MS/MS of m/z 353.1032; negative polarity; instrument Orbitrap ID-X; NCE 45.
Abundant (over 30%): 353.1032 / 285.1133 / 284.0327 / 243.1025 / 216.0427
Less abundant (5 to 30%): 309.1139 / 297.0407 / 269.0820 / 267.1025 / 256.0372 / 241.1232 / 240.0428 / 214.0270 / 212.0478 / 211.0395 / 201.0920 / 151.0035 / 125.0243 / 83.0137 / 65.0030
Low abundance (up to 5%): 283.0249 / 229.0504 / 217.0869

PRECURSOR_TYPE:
[M-H]-
Formula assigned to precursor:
C20H17O6-
Write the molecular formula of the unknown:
C20H18O6
Functional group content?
phenol, benzene ring, prenyl
Please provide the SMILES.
CC(C)=CCc1c(O)ccc(-c2coc3cc(O)cc(O)c3c2=O)c1O
Identify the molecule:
Licoisoflavone A
Known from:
Lupinus albus, Sophora moorcroftiana, Lupinus angustifolius and 7 more
